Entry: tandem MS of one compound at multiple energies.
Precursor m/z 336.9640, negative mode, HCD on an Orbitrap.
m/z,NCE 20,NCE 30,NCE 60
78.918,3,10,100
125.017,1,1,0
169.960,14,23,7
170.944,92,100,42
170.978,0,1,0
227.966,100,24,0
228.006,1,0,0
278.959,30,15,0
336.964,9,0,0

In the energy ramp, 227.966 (C8H7BrNO2-) starts as the base peak and 78.918 (Br-) ends as it.
What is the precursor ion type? [M-H]-
Assign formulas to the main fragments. 227.966 C8H7BrNO2-, 170.944 C6H4BrO-, 78.918 Br-
State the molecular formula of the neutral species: C13H11BrN2O2S
Give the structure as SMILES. O=C(COc1cccc(Br)c1)NN=Cc1cccs1
